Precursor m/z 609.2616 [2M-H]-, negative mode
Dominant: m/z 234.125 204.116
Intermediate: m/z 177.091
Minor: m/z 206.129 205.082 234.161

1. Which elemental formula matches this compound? C13H18F3N3O2
2. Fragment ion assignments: 234.125 C12H16N3O2-; 206.129 C11H16N3O-
3. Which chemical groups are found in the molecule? amide, alcohol, pyrimidine, trifluoromethyl
4. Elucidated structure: CCN(CC(O)C(F)(F)F)C(=O)c1cncnc1C(C)C
5. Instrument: Bruker timsTOF Pro 2
6. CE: 40 eV
7. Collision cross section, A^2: 229.1
